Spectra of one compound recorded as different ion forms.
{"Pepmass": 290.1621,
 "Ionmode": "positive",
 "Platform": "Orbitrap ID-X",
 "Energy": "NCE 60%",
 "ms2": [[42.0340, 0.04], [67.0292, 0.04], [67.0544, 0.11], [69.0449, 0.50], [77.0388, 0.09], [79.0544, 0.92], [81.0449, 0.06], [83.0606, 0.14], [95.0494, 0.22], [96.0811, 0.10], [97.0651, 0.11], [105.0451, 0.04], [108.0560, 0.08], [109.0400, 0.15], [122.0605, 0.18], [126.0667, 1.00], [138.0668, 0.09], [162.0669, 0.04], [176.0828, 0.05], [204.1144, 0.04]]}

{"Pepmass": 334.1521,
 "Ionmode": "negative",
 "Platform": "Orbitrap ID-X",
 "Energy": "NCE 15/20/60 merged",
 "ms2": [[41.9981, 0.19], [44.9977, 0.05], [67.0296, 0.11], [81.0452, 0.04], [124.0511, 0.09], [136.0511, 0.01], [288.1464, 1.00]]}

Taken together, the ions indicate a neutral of 289.1548 from 290.1621 as [M+H]+; 289.1539 from 334.1521 as [M+HCOO]-.
- Give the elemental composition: C14H19N5O2
- Key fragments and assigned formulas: from the [M+HCOO]- precursor, 288.1464 C14H18N5O2-, 124.0511 C5H6N3O-, 81.0452 C4H5N2-, 67.0296 C3H3N2-, 41.9981 CNO-
- Write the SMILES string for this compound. c1(=O)cc(C)nc(NC2CC(Cn3cccn3)CC2O)[nH]1
